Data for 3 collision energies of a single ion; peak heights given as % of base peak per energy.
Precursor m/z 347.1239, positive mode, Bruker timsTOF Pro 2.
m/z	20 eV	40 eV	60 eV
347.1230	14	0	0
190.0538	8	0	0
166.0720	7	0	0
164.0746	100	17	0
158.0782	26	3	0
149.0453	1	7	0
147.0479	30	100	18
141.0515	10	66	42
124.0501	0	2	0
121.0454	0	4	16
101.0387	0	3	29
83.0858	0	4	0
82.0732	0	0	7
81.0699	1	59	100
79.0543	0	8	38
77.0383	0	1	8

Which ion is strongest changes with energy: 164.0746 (C6H14NO2S+) at the low end, 81.0699 (C6H9+) at the high end.
Q: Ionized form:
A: [M+H]+
Q: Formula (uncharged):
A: C15H20F2N2O3S
Q: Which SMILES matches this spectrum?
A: O=C(NCCc1ccc(F)c(F)c1)NCC1CCS(=O)(=O)CC1
